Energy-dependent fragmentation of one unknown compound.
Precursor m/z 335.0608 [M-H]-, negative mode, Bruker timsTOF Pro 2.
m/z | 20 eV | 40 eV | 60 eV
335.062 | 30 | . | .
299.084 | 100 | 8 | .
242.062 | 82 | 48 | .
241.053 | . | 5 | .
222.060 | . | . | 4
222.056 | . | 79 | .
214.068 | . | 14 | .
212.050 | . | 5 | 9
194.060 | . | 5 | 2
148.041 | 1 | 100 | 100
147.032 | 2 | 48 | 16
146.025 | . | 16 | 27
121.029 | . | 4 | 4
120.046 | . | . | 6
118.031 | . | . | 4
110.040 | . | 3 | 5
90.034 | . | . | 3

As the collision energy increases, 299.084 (C16H12FN2O3-) gives way to 148.041 (C8H6NO2-) as the dominant ion.
Fragments: 299.084 C16H12FN2O3-, 242.062 C14H9FNO2-, 222.056 C14H8NO2-, 214.068 C13H9FNO-, 148.041 C8H6NO2-
Formula: C16H14ClFN2O3
Smiles: CNC(=O)c1cc(NC(=O)Cc2ccc(O)cc2Cl)ccc1F
